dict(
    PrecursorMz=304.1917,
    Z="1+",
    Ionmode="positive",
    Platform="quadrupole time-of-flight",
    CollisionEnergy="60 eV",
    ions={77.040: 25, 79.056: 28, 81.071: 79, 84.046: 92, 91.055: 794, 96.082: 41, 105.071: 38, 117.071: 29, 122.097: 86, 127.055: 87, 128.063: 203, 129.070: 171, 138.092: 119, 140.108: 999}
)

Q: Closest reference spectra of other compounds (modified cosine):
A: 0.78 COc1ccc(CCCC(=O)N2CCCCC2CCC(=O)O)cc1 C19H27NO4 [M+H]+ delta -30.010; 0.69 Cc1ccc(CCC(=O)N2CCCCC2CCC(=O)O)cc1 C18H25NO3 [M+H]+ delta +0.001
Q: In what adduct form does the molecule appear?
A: [M+H]+
Q: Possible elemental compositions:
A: C11H25N7OS (+1.0 ppm), C18H25NO3 (+3.2 ppm), C16H22FN5 (-4.9 ppm), C11H22FN7O2 (+8.3 ppm); 12 CHNOPSFCl formulas within 10 ppm
Q: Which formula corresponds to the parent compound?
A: C18H25NO3
Q: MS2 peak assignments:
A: 140.108 C8H14NO+, 138.092 C8H12NO+, 129.070 C10H9+, 128.063 C10H8+, 91.055 C7H7+
Q: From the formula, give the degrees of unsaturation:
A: 7
Q: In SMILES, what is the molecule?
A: O=C(O)CCC1CCCCN1C(=O)CCCc1ccccc1
